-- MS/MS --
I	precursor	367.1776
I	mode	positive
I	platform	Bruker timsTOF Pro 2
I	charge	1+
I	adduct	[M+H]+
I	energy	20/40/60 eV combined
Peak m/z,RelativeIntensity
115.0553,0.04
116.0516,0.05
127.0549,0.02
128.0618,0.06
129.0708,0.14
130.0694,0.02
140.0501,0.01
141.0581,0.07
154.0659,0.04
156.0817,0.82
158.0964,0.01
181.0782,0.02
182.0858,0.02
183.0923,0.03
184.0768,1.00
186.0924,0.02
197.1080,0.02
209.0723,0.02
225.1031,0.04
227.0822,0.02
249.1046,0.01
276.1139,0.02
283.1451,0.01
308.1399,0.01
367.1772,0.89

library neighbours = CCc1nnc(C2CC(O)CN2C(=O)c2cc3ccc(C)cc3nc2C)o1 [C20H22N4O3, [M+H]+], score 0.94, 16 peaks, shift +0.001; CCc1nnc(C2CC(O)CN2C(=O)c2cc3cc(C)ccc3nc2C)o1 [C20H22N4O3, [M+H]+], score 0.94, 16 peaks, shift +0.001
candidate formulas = C9H25ClF2N8O3 (-0.8 ppm), C20H22N4O3 (+3.1 ppm), C15H28F2N4S2 (-5.5 ppm), C19H26O7 (+6.7 ppm), C18H32Cl2O3 (-6.9 ppm); 62 CHNOPSFCl formulas within 10 ppm
formula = C20H22N4O3
fragments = 225.1031 C14H13N2O+, 184.0768 C12H10NO+, 156.0817 C11H10N+, 154.0659 C11H8N+, 141.0581 C10H7N+
rdbe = 12
smiles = COC1CC(c2nnc(C)o2)N(C(=O)c2cc3cc(C)ccc3nc2C)C1
